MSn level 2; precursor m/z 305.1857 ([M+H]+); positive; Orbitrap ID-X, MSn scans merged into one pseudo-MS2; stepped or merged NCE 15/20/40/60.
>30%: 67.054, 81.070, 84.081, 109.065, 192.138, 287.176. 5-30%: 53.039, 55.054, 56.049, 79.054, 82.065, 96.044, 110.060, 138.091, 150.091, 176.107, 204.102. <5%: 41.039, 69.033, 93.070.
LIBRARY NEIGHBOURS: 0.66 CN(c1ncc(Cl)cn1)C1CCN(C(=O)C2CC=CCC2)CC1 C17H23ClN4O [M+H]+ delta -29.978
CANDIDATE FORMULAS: C17H24N2O3 (-0.9 ppm), C12H25ClN6O (+1.9 ppm), C11H25N6O2P (+2.5 ppm), C14H25FN2O4 (-4.6 ppm); 9 CHNOPSFCl formulas within 5 ppm
FORMULA: C17H24N2O3
FRAGMENTS: 287.176 C17H23N2O2+; 192.138 C12H18NO+; 109.065 C7H9O+; 81.070 C6H9+; 67.054 C5H7+
DIAGNOSTIC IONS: 84.081 = tetrahydropyridinium (piperidine type)
SMILES: CC(O)(CC(=O)N1CCC(Oc2ccccn2)CC1)C1CC1
